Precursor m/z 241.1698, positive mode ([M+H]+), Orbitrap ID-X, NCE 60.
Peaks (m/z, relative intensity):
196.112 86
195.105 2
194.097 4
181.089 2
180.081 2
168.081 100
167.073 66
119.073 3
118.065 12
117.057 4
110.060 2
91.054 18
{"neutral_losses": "C2H7N (dimethylamine or ethylamine) to 196.112", "formula": "C16H20N2", "smiles": "CN(C)CCC(c1ccccc1)c1ccccn1", "name": "pheniramine"}
